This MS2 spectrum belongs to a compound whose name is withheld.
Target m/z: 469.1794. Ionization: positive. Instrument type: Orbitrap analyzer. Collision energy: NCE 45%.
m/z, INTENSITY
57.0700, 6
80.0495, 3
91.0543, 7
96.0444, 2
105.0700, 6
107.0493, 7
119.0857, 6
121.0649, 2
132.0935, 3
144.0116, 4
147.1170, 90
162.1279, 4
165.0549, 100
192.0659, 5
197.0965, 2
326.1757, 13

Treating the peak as [M+H]+ leaves a neutral of 469.1794 - 1.0073 = 468.1721 Da.
Of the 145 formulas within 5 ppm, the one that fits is C25H28N2O5S (+0.5 ppm, RDBE 13).
Subformula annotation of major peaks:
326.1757 C20H24NO3+, loss of C5H5NO2S
192.0659 C10H10NO3+, loss of C15H19NO2S
165.0549 C9H9O3+, loss of C16H20N2O2S
147.1170 C11H15+, loss of C14H14N2O5S
119.0857 C9H11+, loss of C16H18N2O5S
107.0493 C7H7O+, loss of C18H22N2O4S
105.0700 C8H9+, loss of C17H20N2O5S
91.0543 C7H7+, loss of C18H22N2O5S; benzyl/tropylium
57.0700 C4H9+, loss of C21H20N2O5S; butyl cation
The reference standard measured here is Evatanepag, C25H28N2O5S, CC(C)(C)c1ccc(CN(Cc2cccc(OCC(=O)O)c2)S(=O)(=O)c2cccnc2)cc1.
